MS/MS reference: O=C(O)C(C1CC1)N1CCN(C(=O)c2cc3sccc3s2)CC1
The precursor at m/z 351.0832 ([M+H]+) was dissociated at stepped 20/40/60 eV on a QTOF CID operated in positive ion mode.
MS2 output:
m/e,Relative intensity,assignment
94.996,4.5,
138.968,25.2,C6H3S2+
139.124,9.5,C8H15N2+
166.963,100.0,C7H3OS2+
253.047,2.3,C11H13N2OS2+
305.078,6.5,C15H17N2OS2+
351.083,31.2,C16H19N2O3S2+
Ion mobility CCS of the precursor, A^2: 185.7
